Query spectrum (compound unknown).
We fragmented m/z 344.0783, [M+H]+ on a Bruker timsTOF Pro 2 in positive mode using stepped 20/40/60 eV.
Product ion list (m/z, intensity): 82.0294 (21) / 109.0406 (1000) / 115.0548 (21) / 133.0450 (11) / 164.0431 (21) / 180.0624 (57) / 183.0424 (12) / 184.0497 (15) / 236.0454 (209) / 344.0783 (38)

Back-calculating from [M+H]+, 344.0783 - 1.0073 yields a neutral mass of 343.0710 Da.
Formula: C15H13ClF3N3O, +3.2 ppm, RDBE 9 (one of 93 candidates at 10 ppm).
Reading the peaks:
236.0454 C10H10ClF3N+, loss of C5H4N2O
180.0624 C10H8F2N+, loss of C5H6ClFN2O
It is N-{1-[2-chloro-5-(trifluoromethyl)phenyl]cyclopropyl}-5-methyl-1H-pyrazole-4-carboxamide, C15H13ClF3N3O; SMILES string c1(C2(NC(=O)c3cn[nH]c3C)CC2)cc(C(F)(F)F)ccc1Cl.
